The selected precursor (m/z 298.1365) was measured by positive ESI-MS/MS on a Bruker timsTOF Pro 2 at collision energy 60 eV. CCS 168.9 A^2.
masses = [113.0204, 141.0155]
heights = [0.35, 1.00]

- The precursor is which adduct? [M+H]+
- MolecularFormula: C14H17F2N3O2
- Can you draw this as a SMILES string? NC(=O)CCN1CCN(C(=O)c2ccc(F)cc2F)CC1
